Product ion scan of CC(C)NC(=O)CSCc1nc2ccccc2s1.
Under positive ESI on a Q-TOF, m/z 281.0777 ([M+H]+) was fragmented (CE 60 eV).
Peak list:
| m/z | Int. (%) | Annotation |
| ----- | ----- | ----- |
| 77.040 | 3 | C6H5+ |
| 104.050 | 6 |  |
| 108.003 | 6 |  |
| 109.011 | 28 |  |
| 121.011 | 3 |  |
| 136.022 | 100 | C7H6NS+ |
| 148.022 | 23 | C8H6NS+ |
| 149.029 | 14 | C8H7NS+ |
| 150.038 | 4 | C8H8NS+ |
| 179.994 | 17 | C8H6NS2+ |
